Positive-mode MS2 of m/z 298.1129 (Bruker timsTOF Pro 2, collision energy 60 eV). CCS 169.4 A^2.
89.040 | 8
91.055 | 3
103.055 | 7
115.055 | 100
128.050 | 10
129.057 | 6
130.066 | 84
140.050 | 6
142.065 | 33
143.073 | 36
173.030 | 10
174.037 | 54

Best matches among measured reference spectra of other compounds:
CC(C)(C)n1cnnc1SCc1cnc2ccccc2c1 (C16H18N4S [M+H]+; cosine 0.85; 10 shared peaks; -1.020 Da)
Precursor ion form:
[M+H]+
MONOISOTOPIC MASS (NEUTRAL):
297.1048
Possible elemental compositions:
C13H22Cl2FNO (-2.1 ppm), C9H14F3N5O3 (+2.5 ppm), C15H15N5S (+2.7 ppm); 31 CHNOPSFCl formulas within 10 ppm
Neutral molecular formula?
C15H15N5S
What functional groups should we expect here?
thioether, benzene ring, pyridine
Please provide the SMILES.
Nc1nnc(SCc2cnc3ccccc3c2)n1C1CC1
